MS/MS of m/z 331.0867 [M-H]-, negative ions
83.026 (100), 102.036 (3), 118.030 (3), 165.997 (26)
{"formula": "C15H16N4O3S", "fragments": "165.997 C7H4NO2S-; 118.030 C7H4NO-; 83.026 C3H3N2O-", "smiles": "Cc1nc(C2(NS(=O)(=O)c3ccc(C#N)cc3)CCCC2)no1", "instrument": "Bruker timsTOF Pro 2", "collision_energy": "20 eV", "ccs": "170.2"}
